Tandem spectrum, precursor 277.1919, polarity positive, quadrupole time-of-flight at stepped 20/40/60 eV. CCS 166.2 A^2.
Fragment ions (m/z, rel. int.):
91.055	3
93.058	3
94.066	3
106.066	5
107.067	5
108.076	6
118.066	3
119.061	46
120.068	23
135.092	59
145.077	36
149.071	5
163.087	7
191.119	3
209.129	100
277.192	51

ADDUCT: [M+H]+
FORMULA: C16H24N2O2
PRECURSOR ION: C16H25N2O2+
SMILES: CCOCC(=O)Nc1ccccc1N(C)C1CCCC1
